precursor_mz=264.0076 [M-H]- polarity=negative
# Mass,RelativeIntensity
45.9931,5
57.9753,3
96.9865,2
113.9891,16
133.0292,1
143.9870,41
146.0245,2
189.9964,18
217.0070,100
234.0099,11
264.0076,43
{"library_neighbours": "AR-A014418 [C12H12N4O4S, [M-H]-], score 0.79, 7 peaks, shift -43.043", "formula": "C10H7N3O4S", "fragments": "234.0099 C10H6N2O3S-; 217.0070 C10H5N2O2S-; 143.9870 C3H2N3O2S-; 113.9891 C3H2N2OS-; 45.9931 NO2-", "groups": "amide; phenol; nitro; benzene ring; thiazole", "smiles": "O=C(Nc1ncc([N+](=O)[O-])s1)c1ccccc1O", "name": "Tizoxanide", "instrument": "Orbitrap ID-X", "collision_energy": "20% (normalized)"}
